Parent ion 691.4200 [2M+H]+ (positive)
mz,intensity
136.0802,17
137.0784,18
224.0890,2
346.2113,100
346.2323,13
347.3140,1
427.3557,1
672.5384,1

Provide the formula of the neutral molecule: C19H27N3O3. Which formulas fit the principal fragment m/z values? 346.2113 C19H28N3O3+. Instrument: Bruker timsTOF Pro 2. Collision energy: 20/40/60 eV combined. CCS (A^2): 267.7.
